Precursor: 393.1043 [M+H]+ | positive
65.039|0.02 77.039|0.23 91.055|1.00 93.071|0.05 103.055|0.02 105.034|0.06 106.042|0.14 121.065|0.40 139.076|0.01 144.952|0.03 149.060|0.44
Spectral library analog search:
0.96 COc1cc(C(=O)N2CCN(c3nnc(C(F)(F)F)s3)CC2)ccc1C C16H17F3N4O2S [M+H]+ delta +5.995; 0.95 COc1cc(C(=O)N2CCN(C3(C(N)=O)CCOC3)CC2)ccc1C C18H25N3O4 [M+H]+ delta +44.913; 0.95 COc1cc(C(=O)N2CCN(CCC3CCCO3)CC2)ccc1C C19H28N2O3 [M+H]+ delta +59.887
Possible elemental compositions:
C17H15ClF2N6O (+1.6 ppm), C19H21ClN2O3S (+2.3 ppm), C9H13F5N8O4 (-2.5 ppm), C22H17FN2O2S (-6.3 ppm), C9H16ClF3N8O4 (+9.0 ppm); 187 CHNOPSFCl formulas within 10 ppm
Based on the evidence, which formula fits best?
C19H21ClN2O3S
Top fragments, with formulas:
149.060 C9H9O2+; 121.065 C8H9O+; 105.034 C7H5O+; 91.055 C7H7+; 77.039 C6H5+
Suggested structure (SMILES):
COc1cc(C(=O)N2CCC(C)(NC(=O)c3cc(Cl)cs3)C2)ccc1C
Instrument:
Bruker timsTOF Pro 2
CE:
60 eV
Collision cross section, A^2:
196.8
